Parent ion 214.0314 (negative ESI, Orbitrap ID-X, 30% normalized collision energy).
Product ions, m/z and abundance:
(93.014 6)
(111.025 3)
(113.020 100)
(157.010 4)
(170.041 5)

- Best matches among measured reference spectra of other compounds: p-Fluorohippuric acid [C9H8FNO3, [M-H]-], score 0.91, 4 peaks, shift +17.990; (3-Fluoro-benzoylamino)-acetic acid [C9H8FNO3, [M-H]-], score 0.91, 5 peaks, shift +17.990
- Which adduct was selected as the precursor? [M-H]-
- Formula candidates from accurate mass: C5H6FN7S (-1.2 ppm), C12H6FNO2 (+2.0 ppm), C6H12Cl2FN3 (-2.6 ppm), C5H14NO4PS (+2.6 ppm), C9H7F2NO3 (-3.4 ppm); 8 CHNOPSFCl formulas within 5 ppm
- Formula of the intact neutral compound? C9H7F2NO3
- Fragment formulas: 170.041 C8H6F2NO-; 113.020 C6H3F2-; 93.014 C6H2F-
- Translate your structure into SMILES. c1c(F)cc(F)cc1C(=O)NCC(=O)O
- Putative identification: 2-[(3,5-difluorophenyl)formamido]acetic acid
